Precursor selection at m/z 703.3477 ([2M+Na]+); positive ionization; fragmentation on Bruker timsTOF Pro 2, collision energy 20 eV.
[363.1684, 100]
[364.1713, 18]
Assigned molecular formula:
C20H24N2O3
